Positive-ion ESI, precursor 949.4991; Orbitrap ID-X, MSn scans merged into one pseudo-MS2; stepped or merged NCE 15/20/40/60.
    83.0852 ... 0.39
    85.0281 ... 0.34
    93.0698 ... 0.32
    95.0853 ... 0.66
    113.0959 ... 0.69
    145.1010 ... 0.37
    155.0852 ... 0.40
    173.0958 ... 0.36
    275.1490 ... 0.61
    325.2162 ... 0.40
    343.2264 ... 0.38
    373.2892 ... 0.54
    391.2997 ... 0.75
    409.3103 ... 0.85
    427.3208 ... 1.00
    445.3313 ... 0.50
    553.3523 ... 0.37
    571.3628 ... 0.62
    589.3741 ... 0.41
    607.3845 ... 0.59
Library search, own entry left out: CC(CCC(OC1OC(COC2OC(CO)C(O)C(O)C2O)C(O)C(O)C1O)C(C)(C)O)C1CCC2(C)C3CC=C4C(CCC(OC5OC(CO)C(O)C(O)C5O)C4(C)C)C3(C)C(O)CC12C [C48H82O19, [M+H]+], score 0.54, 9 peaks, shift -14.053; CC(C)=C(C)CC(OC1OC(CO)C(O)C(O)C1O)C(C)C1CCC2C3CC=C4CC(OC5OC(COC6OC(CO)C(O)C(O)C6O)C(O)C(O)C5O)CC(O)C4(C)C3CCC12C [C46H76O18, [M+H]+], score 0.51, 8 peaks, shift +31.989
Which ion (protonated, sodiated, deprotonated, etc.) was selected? [M+H]+
Proposed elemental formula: C46H76O20
Precursor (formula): C46H77O20+
Write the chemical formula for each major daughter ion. 607.3845 C34H55O9+, 589.3741 C34H53O8+, 571.3628 C34H51O7+, 445.3313 C28H45O4+, 427.3208 C28H43O3+, 409.3103 C28H41O2+, 113.0959 C7H13O+, 95.0853 C7H11+
How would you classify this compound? Steroids and steroid derivatives / Steroidal glycosides
Connectivity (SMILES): CC(C)=C(C)CC(O)C(C)C1CCC2C3C4OC4C4(O)CC(OC5OC(CO)C(OC6OC(CO)C(OC7OC(CO)C(O)C(O)C7O)C(O)C6O)C(O)C5O)CC(O)C4(C)C3CCC12C
